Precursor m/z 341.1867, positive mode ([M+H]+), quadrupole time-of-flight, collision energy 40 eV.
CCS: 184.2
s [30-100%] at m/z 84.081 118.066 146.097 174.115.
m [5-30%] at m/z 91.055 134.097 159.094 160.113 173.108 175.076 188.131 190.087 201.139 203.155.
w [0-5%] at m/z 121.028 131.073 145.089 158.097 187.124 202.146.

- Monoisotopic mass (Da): 340.1787
- Which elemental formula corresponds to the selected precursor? C20H25N2O3+
- Main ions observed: 203.155 C13H19N2+, 174.115 C11H14N2+, 146.097 C10H12N+, 118.066 C8H8N+, 84.081 C5H10N+
- Looking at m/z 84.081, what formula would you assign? C5H10N+
- Which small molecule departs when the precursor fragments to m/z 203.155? C7H6O3
- So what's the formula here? C20H24N2O3
- Sum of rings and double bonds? 10
- Substructures: carboxylic acid, tertiary amine, aniline nitrogen, benzene ring, piperazine
- Putative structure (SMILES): Cc1cccc(N2CCN(CCOc3ccccc3C(=O)O)CC2)c1
